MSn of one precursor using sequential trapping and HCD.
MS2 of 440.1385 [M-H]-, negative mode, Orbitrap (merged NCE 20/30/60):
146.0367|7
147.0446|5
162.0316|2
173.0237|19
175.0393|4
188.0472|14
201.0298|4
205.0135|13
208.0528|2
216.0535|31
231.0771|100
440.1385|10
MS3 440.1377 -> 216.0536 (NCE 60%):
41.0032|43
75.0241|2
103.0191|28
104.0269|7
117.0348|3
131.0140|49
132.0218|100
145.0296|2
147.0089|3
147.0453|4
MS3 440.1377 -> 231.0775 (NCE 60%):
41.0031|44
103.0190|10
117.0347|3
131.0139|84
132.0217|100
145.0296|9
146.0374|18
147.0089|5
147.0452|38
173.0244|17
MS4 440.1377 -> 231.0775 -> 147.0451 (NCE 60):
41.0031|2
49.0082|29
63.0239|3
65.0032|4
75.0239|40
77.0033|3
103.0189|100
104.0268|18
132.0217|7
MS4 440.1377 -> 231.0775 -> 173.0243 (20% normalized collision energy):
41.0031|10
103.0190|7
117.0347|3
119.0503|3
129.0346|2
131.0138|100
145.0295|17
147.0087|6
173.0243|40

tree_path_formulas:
C23H23ClN3O4- -(C11H12ClNO)-> C12H11N2O3- -(C2H6N2)-> C10H5O3-
1. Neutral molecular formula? C23H24ClN3O4
2. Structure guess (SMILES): COc1ccc(-c2ccc(=O)n(CCCC(=O)Nc3cccc(Cl)c3C)n2)cc1OC
